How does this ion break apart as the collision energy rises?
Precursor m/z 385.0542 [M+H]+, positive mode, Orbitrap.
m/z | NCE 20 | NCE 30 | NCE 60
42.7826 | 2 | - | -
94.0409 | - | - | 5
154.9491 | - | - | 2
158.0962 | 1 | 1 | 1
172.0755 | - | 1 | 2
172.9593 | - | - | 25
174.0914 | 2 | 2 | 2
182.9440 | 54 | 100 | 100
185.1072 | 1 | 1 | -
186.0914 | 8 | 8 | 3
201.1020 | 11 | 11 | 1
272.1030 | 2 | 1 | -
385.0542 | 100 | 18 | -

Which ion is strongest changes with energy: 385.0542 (C19H18BrN2O2+) at the low end, 182.9440 (C7H4BrO+) at the high end.
FRAGMENTS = 201.1020 C12H13N2O+; 182.9440 C7H4BrO+
FORMULA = C19H17BrN2O2
SMILES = CN1C(=O)C2(CCN(C(=O)c3cccc(Br)c3)C2)c2ccccc21
